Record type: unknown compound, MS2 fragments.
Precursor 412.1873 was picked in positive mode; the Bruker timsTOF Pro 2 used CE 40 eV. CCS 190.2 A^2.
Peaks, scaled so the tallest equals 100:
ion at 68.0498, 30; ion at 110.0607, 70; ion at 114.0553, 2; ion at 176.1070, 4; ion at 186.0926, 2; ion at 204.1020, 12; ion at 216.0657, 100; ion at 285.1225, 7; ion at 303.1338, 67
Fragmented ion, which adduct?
[M+H]+
Neutral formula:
C22H25N3O5
Give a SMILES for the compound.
Cc1noc(C)c1COC1CCN(C(=O)c2ccc(CN3C(=O)CCC3=O)cc2)C1
